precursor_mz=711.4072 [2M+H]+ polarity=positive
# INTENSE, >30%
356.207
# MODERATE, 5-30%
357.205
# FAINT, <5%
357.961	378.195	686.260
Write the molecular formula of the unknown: C19H25N5O2
Instrument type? Bruker timsTOF Pro 2
CE: 40 eV
CCS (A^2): 290.1
